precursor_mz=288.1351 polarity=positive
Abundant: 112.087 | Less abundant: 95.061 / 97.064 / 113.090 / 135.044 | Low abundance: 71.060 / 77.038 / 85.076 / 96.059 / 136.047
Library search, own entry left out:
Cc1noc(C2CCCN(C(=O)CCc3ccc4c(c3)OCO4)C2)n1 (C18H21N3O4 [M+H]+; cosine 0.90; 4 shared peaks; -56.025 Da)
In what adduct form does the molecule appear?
[M+H]+
Formulas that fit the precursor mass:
C10H20F3N3OS (-0.3 ppm), C12H18FN3O4 (-1.1 ppm), C15H17N3O3 (+2.9 ppm), C7H22ClN7OS (-5.9 ppm), C12H21N3O3S (-8.8 ppm); 28 CHNOPSFCl formulas within 10 ppm
Assigned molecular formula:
C15H17N3O3
Label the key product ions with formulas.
135.044 C8H7O2+, 112.087 C5H10N3+, 95.061 C5H7N2+
Indicative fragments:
135.044 = methylenedioxybenzyl or methoxybenzoyl
Give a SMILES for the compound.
Cc1cc(NC(=O)CCc2ccc3c(c2)OCO3)n(C)n1
Instrument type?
Bruker timsTOF Pro 2
CE:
40 eV
Collision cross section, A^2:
163.7
